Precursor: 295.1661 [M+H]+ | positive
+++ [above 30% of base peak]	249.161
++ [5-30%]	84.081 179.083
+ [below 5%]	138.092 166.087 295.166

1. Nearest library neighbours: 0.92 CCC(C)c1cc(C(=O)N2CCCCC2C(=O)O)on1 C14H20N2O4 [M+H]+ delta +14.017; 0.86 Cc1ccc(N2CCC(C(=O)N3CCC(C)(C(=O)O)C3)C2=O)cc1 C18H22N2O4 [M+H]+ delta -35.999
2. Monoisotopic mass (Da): 294.1580
3. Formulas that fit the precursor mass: C16H18N6 (-1.6 ppm), C13H27O5P (-2.7 ppm), C15H22N2O4 (+2.9 ppm); 22 CHNOPSFCl formulas within 10 ppm
4. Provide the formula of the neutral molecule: C15H22N2O4
5. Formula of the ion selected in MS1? C15H23N2O4+
6. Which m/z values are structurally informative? 84.081 = tetrahydropyridinium (piperidine type)
7. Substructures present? carboxylic acid; amide; piperidine
8. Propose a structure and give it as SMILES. O=C(c1cc(C(CC)CC)no1)N1CCCCC1C(=O)O
9. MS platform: Bruker timsTOF Pro 2
10. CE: 20/40/60 eV combined
11. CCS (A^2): 173.2
